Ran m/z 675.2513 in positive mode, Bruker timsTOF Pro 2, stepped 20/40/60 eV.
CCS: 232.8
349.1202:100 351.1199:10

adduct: [2M+Na]+
neutral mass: 326.1300
formula: C15H22N2O4S
